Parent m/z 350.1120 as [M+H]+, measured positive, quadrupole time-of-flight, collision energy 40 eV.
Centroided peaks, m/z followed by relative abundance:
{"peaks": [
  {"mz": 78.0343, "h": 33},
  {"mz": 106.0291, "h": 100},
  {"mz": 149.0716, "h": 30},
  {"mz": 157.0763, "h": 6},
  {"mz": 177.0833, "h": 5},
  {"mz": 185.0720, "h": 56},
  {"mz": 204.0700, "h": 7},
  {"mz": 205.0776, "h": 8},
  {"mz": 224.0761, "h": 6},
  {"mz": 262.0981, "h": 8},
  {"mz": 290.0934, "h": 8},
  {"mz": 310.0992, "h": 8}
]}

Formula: C17H14F3N3O2
Smiles: O=C1NCCN(C(=O)c2cccnc2)C1c1ccccc1C(F)(F)F
Name: 4-(pyridine-3-carbonyl)-3-[2-(trifluoromethyl)phenyl]piperazin-2-one
